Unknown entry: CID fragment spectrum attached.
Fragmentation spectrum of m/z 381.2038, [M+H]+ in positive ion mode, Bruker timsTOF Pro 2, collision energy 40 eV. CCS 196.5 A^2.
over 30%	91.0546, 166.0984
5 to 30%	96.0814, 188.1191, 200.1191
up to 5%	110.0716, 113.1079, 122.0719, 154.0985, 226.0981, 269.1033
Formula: C20H24N6O2
Groups: amide, benzene ring, pyrazole
Smiles: n1(CC(=O)Nc2cc(C)nn2Cc2ccccc2)nc2n(c1=O)CCCCC2
